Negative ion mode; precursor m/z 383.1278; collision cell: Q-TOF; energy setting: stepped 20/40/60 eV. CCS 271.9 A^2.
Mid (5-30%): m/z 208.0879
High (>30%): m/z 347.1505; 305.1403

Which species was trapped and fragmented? [M+Cl]-. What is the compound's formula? C20H20N4O2. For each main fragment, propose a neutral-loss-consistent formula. 347.1505 C20H19N4O2-, 305.1403 C18H17N4O-, 208.0879 C13H10N3-. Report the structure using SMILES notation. CC(=O)N1CCC(C(=O)Nc2cccc(-c3nc4ccccc4[nH]3)c2)C1.
